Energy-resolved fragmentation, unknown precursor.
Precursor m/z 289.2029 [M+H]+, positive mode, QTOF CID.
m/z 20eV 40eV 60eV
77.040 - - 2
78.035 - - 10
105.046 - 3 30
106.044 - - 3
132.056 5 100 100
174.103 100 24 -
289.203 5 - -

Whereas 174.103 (C10H12N3+) is the most intense fragment under gentle conditions, 132.056 (C7H6N3+) prevails under harsh ones.
Question: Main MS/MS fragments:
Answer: 174.103 C10H12N3+; 132.056 C7H6N3+
Question: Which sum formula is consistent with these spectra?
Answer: C16H24N4O
Question: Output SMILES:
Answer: CC(C)n1ncc2cc(CNCC3(CCO)CC3)cnc21
